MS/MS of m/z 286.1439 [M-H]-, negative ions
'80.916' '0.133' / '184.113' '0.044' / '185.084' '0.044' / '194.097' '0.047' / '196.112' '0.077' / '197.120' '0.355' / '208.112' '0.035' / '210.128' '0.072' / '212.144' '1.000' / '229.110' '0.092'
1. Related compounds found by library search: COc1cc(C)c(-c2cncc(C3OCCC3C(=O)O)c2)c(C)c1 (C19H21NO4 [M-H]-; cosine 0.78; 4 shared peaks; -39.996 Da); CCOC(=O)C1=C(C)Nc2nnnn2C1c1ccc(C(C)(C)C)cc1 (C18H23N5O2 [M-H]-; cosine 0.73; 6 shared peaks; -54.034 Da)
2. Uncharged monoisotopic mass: 287.1521
3. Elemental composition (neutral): C17H21NO3
4. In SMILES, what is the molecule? CCc1cccc2c3c([nH]c12)C(CC)(CC(=O)O)OCC3
5. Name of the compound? etodolac
6. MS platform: Orbitrap ID-X
7. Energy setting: NCE 60%
